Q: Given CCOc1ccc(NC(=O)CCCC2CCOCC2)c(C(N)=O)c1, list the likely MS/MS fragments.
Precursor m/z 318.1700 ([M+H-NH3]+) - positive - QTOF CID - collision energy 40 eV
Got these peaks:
Abundant (over 30%): 67.0544 [C5H7+] 95.0862 [C7H11+] 136.0763 [C8H10NO+] 164.0711 [C9H10NO2+] 190.0502 [C10H8NO3+] 202.0866 [C12H12NO2+] 206.0819 [C11H12NO3+] 218.0814 [C12H12NO3+] 254.1171 [C16H16NO2+]. Less abundant (5 to 30%): 79.0543 [C6H7+] 81.0701 [C6H9+] 91.0548 [C7H7+] 93.0703 [C7H9+] 108.0448 [C6H6NO+] 160.0393 [C9H6NO2+] 176.0709 [C10H10NO2+].
Collision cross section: 178.2
